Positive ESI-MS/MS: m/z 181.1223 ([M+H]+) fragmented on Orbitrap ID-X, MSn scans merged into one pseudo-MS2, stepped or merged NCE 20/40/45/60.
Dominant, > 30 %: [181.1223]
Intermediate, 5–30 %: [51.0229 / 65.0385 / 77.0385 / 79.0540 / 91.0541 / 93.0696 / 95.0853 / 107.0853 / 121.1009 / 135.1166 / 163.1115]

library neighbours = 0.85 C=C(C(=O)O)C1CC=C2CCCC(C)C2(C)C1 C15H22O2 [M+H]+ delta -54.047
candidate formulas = C11H16O2 (0.0 ppm), C6H17ClN4 (+4.7 ppm)
formula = C11H16O2
fragments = 163.1115 C11H15O+; 135.1166 C10H15+; 107.0853 C8H11+; 93.0696 C7H9+; 91.0541 C7H7+; 79.0540 C6H7+; 65.0385 C5H5+; 51.0229 C4H3+
class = Organoheterocyclic compounds / Benzofurans
np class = Terpenoids; Apocarotenoids
groups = lactone
smiles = CC1(C)CCCC2(C)OC(=O)C=C12
name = Dihydroactinidiolide
reported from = Nicotiana tabacum, Vitis vinifera, Centipeda minima and 3 more
